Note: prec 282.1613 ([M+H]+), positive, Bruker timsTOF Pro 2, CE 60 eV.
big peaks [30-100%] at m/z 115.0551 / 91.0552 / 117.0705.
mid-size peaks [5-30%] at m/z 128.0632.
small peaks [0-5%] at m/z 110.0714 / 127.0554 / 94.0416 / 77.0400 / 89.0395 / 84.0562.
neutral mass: 281.1528
formula: C17H19N3O
precursor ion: C17H20N3O+
groups: amide; benzene ring; pyrazole
smiles: O=C(Nc1ccnn1CC1CC1)C1(c2ccccc2)CC1
